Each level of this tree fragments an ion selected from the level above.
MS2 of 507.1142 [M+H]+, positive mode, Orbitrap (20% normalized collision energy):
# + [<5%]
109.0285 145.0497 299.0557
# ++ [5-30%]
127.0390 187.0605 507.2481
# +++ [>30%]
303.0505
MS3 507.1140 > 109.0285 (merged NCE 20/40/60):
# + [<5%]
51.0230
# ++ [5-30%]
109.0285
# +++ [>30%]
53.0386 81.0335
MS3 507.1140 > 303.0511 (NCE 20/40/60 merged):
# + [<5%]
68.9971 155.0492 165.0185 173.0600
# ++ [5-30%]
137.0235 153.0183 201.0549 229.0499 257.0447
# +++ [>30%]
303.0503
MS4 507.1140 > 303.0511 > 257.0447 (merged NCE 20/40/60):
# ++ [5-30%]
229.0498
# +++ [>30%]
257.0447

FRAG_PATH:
C23H23O13+ -(C17H18O11)-> C6H5O2+
C23H23O13+ -(C8H12O6)-> C15H11O7+ -(CH2O2)-> C14H9O5+
Q: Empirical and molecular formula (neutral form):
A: C23H22O13
Q: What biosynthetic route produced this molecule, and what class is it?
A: Shikimates and Phenylpropanoids > Flavonoids
Q: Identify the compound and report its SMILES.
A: CC(=O)OCC1OC(Oc2c(-c3ccc(O)c(O)c3)oc3cc(O)cc(O)c3c2=O)C(O)C(O)C1O
Q: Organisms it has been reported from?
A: Morus alba, Consolida oliveriana, Morus indica, among others
